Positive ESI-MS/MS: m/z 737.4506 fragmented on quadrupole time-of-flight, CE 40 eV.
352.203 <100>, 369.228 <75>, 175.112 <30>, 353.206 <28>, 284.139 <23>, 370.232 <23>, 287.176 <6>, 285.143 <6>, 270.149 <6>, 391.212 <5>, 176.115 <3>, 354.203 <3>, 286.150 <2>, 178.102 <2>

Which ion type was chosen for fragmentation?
[2M+H]+
Based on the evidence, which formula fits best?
C21H28N4O2
Substructures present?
lactam, secondary amine, benzene ring, pyrazole
Candidate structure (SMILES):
Cn1cc(C2NC(=O)CCC2NCc2cccc(OC3CCCC3)c2)cn1
Assigned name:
(5R,6S)-5-({[3-(cyclopentyloxy)phenyl]methyl}amino)-6-(1-methyl-1H-pyrazol-4-yl)piperidin-2-one
